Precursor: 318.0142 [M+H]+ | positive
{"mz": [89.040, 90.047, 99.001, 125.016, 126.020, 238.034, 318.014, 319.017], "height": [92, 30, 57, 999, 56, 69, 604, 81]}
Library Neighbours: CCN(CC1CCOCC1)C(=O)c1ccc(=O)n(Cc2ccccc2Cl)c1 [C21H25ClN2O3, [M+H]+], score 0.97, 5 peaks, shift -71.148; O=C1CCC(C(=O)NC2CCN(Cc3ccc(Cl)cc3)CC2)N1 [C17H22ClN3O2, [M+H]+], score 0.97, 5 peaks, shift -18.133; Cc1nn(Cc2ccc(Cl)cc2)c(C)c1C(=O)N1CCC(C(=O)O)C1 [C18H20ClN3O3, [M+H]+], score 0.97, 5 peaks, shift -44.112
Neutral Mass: 317.0059
Formula: C11H12ClN3O2S2
Smiles: Cc1nc(NCc2ccccc2Cl)sc1S(N)(=O)=O
Instrument: Bruker timsTOF Pro 2
Collision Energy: 20/40/60 eV combined
Ccs: 168.0
